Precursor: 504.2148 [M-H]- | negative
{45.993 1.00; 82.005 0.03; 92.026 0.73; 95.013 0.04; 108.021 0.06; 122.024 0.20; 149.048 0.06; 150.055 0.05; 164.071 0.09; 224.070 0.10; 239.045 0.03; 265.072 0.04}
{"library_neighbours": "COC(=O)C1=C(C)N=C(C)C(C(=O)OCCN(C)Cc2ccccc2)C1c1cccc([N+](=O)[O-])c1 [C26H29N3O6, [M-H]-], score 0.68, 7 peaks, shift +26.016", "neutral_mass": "505.2213", "candidate_formulas": "C28H31N3O6 (+1.6 ppm), C21H40Cl2F2N3O2P (+3.5 ppm), C18H37FN3O10P (+4.0 ppm); 126 CHNOPSFCl formulas within 5 ppm", "formula": "C28H31N3O6", "fragments": "149.048 C8H7NO2-; 95.013 C5H3O2-; 45.993 NO2-", "class": "Benzylpiperidines", "smiles": "COC(=O)C1=C(C)NC(C)=C(C(=O)OC2CCCN(Cc3ccccc3)C2)C1c1cccc([N+](=O)[O-])c1", "name": "Benidipine", "instrument": "Orbitrap ID-X", "collision_energy": "NCE 60%"}
